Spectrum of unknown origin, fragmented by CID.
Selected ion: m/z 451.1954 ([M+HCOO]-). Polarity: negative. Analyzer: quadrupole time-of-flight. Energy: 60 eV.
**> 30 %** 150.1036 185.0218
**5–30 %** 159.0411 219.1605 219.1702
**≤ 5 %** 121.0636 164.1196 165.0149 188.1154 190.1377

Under [M+HCOO]-, neutral M equals 451.1954 - 44.9982 = 406.1972 Da.
Taking C21H25F3N4O from the 104 candidates at 10 ppm (-2.1 ppm error, RDBE 10).
With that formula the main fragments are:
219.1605 C12H19N4-, loss of C10H7F3O3
185.0218 C9H4F3O-, loss of C13H22N4O2
159.0411 C8H6F3-, loss of C14H20N4O3
150.1036 C8H12N3-, loss of C14H14F3NO3
Our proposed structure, Cc1cc(N2CCN(C(=O)Cc3cccc(C(F)(F)F)c3)CC2)nc(C(C)C)n1, matches the formula C21H25F3N4O.
